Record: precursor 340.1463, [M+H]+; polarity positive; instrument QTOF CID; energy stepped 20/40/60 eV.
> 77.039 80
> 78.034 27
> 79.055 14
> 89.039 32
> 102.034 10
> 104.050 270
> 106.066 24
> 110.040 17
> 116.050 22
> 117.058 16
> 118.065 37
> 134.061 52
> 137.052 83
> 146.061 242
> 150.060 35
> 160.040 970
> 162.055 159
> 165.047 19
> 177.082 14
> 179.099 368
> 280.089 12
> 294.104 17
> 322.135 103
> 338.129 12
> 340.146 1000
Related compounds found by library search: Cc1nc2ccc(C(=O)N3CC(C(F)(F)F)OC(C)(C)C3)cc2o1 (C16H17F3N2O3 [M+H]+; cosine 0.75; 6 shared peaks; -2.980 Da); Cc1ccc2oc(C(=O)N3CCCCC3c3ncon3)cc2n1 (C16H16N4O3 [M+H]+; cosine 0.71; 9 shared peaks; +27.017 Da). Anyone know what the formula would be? C19H18FN3O2. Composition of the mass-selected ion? C19H19FN3O2+. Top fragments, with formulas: 322.135 C19H17FN3O+; 179.099 C10H12FN2+; 162.055 C9H8NO2+; 160.040 C9H6NO2+; 137.052 C7H6FN2+. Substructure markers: 77.039 = phenyl. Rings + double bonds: 12. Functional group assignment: amide; aniline nitrogen; benzene ring; pyridine; pyrrolidine; furan; aryl fluoride. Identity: N-[2-fluoro-6-(pyrrolidin-1-yl)phenyl]-5-methylfuro[3,2-b]pyridine-2-carboxamide. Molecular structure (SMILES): Cc1ccc2oc(C(=O)Nc3c(F)cccc3N3CCCC3)cc2n1.
